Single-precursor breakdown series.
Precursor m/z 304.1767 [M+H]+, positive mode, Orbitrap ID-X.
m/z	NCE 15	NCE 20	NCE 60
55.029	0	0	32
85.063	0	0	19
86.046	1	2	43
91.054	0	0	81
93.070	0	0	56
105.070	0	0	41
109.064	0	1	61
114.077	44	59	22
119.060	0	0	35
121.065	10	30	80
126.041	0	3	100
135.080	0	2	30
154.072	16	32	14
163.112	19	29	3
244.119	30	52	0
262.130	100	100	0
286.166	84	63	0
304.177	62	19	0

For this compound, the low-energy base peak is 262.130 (C12H16N5O2+) and the high-energy base peak is 126.041 (C3H4N5O+).
FRAGMENTS: 286.166 C15H20N5O+; 262.130 C12H16N5O2+; 244.119 C12H14N5O+; 163.112 C11H15O+; 154.072 C5H8N5O+; 135.080 C9H11O+; 126.041 C3H4N5O+; 121.065 C8H9O+
FORMULA: C15H21N5O2
SMILES: CCn1nnc(NC(=O)COc2cc(C)ccc2C(C)C)n1
